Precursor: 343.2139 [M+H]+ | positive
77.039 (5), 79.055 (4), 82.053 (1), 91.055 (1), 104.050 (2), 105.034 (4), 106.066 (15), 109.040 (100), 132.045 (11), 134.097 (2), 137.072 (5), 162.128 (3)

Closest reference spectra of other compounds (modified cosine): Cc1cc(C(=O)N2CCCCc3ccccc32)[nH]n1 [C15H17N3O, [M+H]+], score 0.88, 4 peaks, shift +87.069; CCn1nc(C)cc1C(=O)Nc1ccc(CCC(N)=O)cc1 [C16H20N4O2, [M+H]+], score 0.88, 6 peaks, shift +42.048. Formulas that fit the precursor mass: C14H29F3N4S (+0.4 ppm), C19H26N4O2 (+3.1 ppm), C16H30ClF3N2 (+4.9 ppm), C9H30N10S2 (-8.8 ppm); 32 CHNOPSFCl formulas within 10 ppm. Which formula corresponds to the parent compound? C19H26N4O2. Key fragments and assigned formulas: 137.072 C7H9N2O+, 132.045 C8H6NO+, 109.040 C5H5N2O+, 106.066 C7H8N+, 79.055 C6H7+, 77.039 C6H5+. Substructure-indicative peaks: 77.039 = phenyl. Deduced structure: CCN(CC)C(=O)C(NC(=O)c1cc(C)nn1CC)c1ccccc1. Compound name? N,N-diethyl-2-[(1-ethyl-3-methyl-1H-pyrazol-5-yl)formamido]-2-phenylacetamide. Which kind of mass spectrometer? Bruker timsTOF Pro 2. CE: 60 eV. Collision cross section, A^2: 191.8.
